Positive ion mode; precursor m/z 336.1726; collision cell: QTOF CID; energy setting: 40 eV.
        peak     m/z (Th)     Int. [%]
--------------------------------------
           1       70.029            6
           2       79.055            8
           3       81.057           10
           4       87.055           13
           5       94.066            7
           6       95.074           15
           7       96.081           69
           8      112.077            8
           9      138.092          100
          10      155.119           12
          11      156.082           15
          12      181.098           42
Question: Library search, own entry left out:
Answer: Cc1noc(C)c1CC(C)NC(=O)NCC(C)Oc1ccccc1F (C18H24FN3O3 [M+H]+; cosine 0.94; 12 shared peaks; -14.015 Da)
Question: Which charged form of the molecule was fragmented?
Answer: [M+H]+
Question: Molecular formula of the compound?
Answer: C17H22FN3O3
Question: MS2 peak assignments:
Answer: 156.082 C8H11FNO+; 155.119 C8H15N2O+; 96.081 C6H10N+; 95.074 C6H9N+; 87.055 C3H7N2O+
Question: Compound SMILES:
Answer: Fc1cccc(OCCNC(=O)NC(C)Cc2c(C)noc2C)c1
Question: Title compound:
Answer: 3-[1-(3,5-dimethyl-1,2-oxazol-4-yl)propan-2-yl]-1-[2-(3-fluorophenoxy)ethyl]urea
